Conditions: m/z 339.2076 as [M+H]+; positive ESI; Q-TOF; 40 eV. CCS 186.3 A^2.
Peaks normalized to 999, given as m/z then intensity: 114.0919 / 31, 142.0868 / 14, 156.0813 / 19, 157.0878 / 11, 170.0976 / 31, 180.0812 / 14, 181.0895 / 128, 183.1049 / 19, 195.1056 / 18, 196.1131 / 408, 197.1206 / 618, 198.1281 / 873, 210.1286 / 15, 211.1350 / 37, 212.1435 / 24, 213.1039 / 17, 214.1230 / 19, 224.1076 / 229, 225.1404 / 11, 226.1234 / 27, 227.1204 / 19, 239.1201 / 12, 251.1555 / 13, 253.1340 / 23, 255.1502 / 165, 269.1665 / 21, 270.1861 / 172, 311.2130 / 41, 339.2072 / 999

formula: C21H26N2O2
groups: amide; benzene ring; pyridine
smiles: Cc1cc(C)c2nc(C3CC3)cc(C(=O)N(C)CC3CCCO3)c2c1
name: 2-cyclopropyl-N,6,8-trimethyl-N-[(oxolan-2-yl)methyl]quinoline-4-carboxamide
